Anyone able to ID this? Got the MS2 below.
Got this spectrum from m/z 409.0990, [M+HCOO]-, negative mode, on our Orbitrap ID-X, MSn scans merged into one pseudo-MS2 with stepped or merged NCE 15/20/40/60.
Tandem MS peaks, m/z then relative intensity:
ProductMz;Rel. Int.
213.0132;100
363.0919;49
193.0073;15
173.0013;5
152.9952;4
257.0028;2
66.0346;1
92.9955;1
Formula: C16H14F6N2O
Smiles: c1c(C(F)(F)F)cc(C(=O)NCCCn2cccc2)cc1C(F)(F)F
